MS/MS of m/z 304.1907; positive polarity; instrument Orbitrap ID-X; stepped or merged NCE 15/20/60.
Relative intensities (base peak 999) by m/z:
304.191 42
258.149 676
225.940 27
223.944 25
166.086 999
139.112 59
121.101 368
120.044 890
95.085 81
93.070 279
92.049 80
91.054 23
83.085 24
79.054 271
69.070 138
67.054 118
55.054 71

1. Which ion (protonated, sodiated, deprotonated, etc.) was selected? [M+H]+
2. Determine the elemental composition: C18H25NO3
3. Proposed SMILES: CCOC(=O)c1ccccc1NC(=O)CCC1CCCCC1
